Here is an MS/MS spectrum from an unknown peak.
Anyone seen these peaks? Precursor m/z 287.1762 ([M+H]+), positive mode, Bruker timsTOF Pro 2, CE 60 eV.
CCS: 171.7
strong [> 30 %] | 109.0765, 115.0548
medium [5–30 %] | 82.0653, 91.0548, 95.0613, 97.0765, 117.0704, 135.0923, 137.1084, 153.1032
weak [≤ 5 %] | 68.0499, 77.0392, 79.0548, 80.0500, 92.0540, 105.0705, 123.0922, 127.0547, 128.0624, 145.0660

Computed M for [M+H]+: 287.1762 - 1.0073 = 286.1689
For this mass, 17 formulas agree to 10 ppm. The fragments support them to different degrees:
C10H22N8S +0.4 ppm, 79%
C17H22N2O2 +2.8 ppm, 98%
C10H19FN8O +8.2 ppm, 85%
C12H20F2N6 -9.9 ppm, 81%
Formula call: C17H22N2O2 | +2.8 ppm | RDBE 8
Product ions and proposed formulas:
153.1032 C8H13N2O+, loss of C9H10O
137.1084 C8H13N2+, loss of C9H10O2
135.0923 C8H11N2+, loss of C9H12O2
117.0704 C9H9+, loss of C8H14N2O2
115.0548 C9H7+, loss of C8H16N2O2
109.0765 C6H9N2+, loss of C11H14O2
97.0765 C5H9N2+, loss of C12H14O2
95.0613 C5H7N2+, loss of C12H16O2
91.0548 C7H7+, loss of C10H16N2O2; benzyl/tropylium
For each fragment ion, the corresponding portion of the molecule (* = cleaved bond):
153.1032 *CC(O)Cn1nc(C)cc1C
137.1084 *CC(*)Cn1nc(C)cc1C
135.0923 *CC(*)Cn1nc(C)cc1C
117.0704 *c1ccc2c(c1)CCC2
Output: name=1-(2,3-dihydro-1H-inden-5-yloxy)-3-(3,5-dimethyl-1H-pyrazol-1-yl)propan-2-ol; formula=C17H22N2O2; smiles=Cc1cc(C)n(CC(O)COc2ccc3c(c2)CCC3)n1
